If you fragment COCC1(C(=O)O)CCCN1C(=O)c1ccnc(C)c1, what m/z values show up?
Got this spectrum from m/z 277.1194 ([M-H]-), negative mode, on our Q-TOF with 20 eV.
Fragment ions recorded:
strong (over 30%): 201.104, 173.109
medium (5 to 30%): 277.120, 82.067
weak (up to 5%): 199.087, 92.051, 80.051
